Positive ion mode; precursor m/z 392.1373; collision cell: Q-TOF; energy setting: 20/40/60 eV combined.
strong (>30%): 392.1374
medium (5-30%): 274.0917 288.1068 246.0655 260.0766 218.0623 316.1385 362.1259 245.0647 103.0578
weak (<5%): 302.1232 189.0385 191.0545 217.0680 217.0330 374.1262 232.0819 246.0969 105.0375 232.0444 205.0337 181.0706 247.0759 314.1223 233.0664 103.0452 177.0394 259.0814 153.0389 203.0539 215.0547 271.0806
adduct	[M+H]+
formula	C15H20F3N5O2S
smiles	CCOc1cc(CN2CCS(=O)CC(C)C2)nc2nc(C(F)(F)F)nn12
